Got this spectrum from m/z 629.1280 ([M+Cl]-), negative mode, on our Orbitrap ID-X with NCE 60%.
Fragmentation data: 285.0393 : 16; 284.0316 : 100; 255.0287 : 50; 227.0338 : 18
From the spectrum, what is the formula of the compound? C27H30O15. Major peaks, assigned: 284.0316 C15H8O6-. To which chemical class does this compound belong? Flavonoids. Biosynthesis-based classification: Shikimates and Phenylpropanoids / Flavonoids. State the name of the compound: Kaempferol-3-O-glucosyl(1-2)rhamnoside. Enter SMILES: CC1OC(Oc2c(-c3ccc(O)cc3)oc3cc(O)cc(O)c3c2=O)C(OC2OC(CO)C(O)C(O)C2O)C(O)C1O. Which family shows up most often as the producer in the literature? Ginkgoaceae.
